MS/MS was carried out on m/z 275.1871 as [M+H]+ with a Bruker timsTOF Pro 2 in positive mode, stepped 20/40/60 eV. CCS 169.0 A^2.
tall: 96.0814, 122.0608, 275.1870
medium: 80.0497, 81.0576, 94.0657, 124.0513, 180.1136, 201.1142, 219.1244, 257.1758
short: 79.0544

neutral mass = 274.1794
precursor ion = C15H23N4O+
fragments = 122.0608 C7H8NO+; 96.0814 C6H10N+; 81.0576 C5H7N+
formula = C15H22N4O
groups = amide, pyrazole
smiles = CCC(C)n1nc(NC(=O)c2ccc(C)n2C)cc1C
